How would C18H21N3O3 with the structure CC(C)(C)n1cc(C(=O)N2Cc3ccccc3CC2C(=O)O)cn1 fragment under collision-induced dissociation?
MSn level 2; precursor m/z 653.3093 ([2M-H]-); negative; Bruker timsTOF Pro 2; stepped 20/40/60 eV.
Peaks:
mz: 326.1525, y: 1.00
mz: 282.1609, y: 0.22
mz: 255.1495, y: 0.04
